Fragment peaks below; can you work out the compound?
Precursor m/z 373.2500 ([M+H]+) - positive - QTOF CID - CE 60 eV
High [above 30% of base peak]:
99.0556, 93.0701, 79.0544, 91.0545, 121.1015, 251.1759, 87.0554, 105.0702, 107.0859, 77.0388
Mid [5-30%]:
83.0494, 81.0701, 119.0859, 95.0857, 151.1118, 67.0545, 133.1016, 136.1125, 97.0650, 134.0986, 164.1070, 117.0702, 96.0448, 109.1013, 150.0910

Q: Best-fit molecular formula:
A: C22H32N2O3
Q: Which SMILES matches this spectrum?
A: Cc1cc(C)cc(OCCNC(=O)N2CC3(CCOCC3)C3CCCC32)c1
